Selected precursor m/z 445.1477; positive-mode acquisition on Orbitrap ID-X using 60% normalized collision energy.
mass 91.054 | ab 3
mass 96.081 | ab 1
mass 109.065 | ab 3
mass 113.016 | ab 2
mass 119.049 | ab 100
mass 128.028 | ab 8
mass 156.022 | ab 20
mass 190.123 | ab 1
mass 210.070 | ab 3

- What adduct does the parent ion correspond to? [M+H]+
- Write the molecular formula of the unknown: C20H24N6O2S2
- Report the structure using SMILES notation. Cc1cccc(C(=O)NC(c2nnc(SCC(=O)Nc3nccs3)n2C)C(C)C)c1
